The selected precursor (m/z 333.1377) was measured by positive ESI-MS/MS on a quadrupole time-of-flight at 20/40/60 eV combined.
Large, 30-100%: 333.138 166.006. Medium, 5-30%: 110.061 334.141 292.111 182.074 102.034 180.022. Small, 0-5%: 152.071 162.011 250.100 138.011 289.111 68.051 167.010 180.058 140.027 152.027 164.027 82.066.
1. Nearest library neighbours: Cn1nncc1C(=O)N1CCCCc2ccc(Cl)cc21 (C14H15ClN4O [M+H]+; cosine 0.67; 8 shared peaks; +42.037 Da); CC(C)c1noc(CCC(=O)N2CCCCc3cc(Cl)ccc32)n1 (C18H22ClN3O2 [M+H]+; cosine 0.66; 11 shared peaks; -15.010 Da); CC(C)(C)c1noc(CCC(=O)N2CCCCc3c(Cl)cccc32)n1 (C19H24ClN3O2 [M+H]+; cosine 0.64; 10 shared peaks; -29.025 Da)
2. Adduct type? [M+H]+
3. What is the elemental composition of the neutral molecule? C18H21ClN2O2
4. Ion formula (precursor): C18H22ClN2O2+
5. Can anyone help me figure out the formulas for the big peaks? 182.074 C10H13ClN+, 180.022 C9H7ClNO+, 166.006 C8H5ClNO+, 162.011 C9H5ClN+, 152.071 C8H10NO2+, 138.011 C7H5ClN+, 110.061 C6H8NO+, 102.034 C7H4N+
6. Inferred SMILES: Cc1noc(C)c1CCC(=O)N1CCCCc2cc(Cl)ccc21
